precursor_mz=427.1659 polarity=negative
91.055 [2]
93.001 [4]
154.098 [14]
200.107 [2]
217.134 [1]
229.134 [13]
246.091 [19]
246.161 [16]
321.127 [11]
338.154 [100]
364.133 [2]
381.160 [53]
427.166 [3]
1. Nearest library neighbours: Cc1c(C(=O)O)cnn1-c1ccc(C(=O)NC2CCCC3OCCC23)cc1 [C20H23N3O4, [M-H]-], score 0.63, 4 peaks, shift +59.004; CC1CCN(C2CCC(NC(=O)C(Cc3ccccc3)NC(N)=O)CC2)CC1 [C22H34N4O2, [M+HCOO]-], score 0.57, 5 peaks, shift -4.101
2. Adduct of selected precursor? [M+HCOO]-
3. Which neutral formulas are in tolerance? C17H32ClO5P (+0.3 ppm), C17H26N4O4S (+0.6 ppm), C20H28ClFN2S (+8.2 ppm), C12H24ClFN8O3 (+8.6 ppm); 91 CHNOPSFCl formulas within 10 ppm
4. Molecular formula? C17H26N4O4S
5. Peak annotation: 381.160 C17H25N4O4S-, 338.154 C16H24N3O3S-, 246.161 C14H20N3O-, 246.091 C9H16N3O3S-, 154.098 C7H12N3O-
6. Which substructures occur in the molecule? amide; sulfonamide; urea; benzene ring; piperidine
7. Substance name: 2-(carbamoylamino)-N-[1-(ethanesulfonyl)piperidin-4-yl]-3-phenylpropanamide
8. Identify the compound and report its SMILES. CCS(=O)(=O)N1CCC(NC(=O)C(Cc2ccccc2)NC(N)=O)CC1
9. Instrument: Bruker timsTOF Pro 2
10. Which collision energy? 20/40/60 eV combined
11. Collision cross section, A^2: 194.6
